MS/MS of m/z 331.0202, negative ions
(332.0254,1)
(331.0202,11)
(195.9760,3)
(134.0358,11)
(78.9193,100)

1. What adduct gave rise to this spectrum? [M-H]-
2. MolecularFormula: C14H13BrN4O
3. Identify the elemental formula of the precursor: C14H12BrN4O-
4. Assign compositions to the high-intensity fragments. 134.0358 C6H4N3O-, 78.9193 Br-
5. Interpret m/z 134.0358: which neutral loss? C8H8BrN
6. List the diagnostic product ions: 78.9193 = bromide
7. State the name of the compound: 5-bromo-2-cyclopropyl-N-(3-methylpyridazin-4-yl)pyridine-3-carboxamide
8. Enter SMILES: c1cnnc(C)c1NC(=O)c1cc(Br)cnc1C1CC1
9. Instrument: Bruker timsTOF Pro 2
10. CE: 40 eV
11. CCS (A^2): 169.7
